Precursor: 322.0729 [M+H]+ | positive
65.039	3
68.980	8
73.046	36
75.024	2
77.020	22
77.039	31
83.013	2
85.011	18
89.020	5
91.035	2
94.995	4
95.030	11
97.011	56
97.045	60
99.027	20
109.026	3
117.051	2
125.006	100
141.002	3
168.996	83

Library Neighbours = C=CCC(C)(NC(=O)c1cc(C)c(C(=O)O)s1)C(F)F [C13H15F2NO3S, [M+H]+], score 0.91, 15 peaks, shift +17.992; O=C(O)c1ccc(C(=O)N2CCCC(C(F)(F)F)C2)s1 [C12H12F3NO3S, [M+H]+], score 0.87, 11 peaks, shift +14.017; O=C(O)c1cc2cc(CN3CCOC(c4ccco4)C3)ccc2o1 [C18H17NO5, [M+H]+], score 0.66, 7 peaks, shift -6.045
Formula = C13H14F3NO3S
Fragments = 168.996 C7H5O3S+; 125.006 C6H5OS+; 99.027 C5H7S+; 89.020 C4H3F2+; 77.020 C3H3F2+
Smiles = C1CC1C(CC(F)(F)F)NC(=O)c1cc(C)c(C(=O)O)s1
Instrument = Bruker timsTOF Pro 2
Collision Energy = 60 eV
Ccs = 170.7
